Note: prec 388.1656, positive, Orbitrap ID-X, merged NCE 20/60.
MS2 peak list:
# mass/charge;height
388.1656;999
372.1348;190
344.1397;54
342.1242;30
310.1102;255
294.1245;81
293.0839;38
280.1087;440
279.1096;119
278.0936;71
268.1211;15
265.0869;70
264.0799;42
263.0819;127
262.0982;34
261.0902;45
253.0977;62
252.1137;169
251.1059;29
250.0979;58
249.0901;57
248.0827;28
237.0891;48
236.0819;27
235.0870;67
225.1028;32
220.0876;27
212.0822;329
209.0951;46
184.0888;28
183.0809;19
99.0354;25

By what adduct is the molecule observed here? [M+H]+
Molecular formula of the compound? C23H21N3O3
Tentative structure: COc1cc2ncnc(Nc3ccc(Oc4ccccc4)cc3C)c2cc1OC
Compound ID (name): APS-2-79
